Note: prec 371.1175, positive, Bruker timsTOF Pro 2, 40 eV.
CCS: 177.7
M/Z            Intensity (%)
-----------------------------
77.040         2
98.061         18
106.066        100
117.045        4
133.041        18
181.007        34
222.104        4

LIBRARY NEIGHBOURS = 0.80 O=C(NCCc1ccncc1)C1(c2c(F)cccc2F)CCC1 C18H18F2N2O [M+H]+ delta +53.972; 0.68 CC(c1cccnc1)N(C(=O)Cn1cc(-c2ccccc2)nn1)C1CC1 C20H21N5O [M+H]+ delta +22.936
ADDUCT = [M+H]+
CANDIDATE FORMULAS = C18H18N4O3S (+0.7 ppm), C25H19ClO (-6.0 ppm), C10H19FN6O6S (+8.5 ppm); 124 CHNOPSFCl formulas within 10 ppm
FORMULA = C18H18N4O3S
FRAGMENTS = 181.007 C7H5N2O2S+; 117.045 C7H5N2+; 106.066 C7H8N+; 98.061 C5H8NO+
DIAGNOSTIC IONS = 77.040 = phenyl
SMILES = O=C1CCCN1Cc1ccc(NS(=O)(=O)c2c[nH]c3ncccc23)cc1
